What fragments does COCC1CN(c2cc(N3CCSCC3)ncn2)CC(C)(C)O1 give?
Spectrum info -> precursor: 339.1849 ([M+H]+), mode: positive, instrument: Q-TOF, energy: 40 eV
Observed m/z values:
peak|Product m/z|norm. int.|label
1|339.185|100|C16H27N4O2S+
2|235.102|35|C11H15N4S+
3|209.086|30|C9H13N4S+
4|267.128|18|C12H19N4OS+
5|279.182|16|C14H23N4O2+
6|321.175|16|C16H25N4OS+
7|307.159|16|C15H23N4OS+
8|265.165|15|C13H21N4O2+
Collision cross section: 184.7
